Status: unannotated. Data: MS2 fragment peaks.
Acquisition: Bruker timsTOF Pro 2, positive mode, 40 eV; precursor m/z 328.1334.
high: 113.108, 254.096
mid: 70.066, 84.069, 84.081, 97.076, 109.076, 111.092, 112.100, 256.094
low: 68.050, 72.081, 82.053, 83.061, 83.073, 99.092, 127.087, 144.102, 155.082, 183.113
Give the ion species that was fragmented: [M+H]+. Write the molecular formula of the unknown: C14H21N3O4S. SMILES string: CCOC(=O)C(C)N1CCN(S(=O)(=O)c2cccnc2)CC1.
